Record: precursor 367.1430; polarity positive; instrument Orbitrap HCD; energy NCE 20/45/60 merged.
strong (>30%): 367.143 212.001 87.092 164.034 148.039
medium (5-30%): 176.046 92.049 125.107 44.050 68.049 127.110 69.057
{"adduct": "[M+H]+", "formula": "C16H22N4O4S", "smiles": "C1(N2CCNCC2)CCN(S(=O)(=O)c2ccc3c(c2)oc(=O)n3C)C1"}
